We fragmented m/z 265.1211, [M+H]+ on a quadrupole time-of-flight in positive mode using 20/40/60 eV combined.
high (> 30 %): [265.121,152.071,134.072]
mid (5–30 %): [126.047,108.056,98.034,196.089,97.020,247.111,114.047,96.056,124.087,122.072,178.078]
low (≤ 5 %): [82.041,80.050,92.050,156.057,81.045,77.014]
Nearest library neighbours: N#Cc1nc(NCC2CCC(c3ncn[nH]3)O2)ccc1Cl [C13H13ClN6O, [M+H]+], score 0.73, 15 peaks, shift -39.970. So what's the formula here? C11H13FN6O. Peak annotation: 152.071 C6H8N4O+; 134.072 C7H8N3+; 126.047 C5H5FN3+. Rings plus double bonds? 8. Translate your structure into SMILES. Fc1cnc(NCC2CCC(c3ncn[nH]3)O2)nc1.
